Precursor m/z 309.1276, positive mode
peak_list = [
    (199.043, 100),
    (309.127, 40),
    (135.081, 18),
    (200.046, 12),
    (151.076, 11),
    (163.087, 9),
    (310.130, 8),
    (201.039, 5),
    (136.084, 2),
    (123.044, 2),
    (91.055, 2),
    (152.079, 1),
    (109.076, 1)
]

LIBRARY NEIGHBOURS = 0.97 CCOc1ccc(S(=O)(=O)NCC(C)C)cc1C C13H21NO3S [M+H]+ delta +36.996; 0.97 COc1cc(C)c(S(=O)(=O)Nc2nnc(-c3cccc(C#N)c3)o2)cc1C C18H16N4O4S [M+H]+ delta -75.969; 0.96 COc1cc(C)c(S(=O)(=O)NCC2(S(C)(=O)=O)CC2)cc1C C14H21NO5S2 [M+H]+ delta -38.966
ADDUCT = [M+H]+
FORMULA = C15H20N2O3S
PRECURSOR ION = C15H21N2O3S+
FRAGMENTS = 199.043 C9H11O3S+, 135.081 C9H11O+
RDBE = 7
GROUPS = benzene ring, imidazole
SMILES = O=S(=O)(c1ccc(OCC)c(C)c1)n1cc(C)nc1CC
INSTRUMENT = Bruker timsTOF Pro 2
COLLISION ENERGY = 20 eV
CCS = 173.6
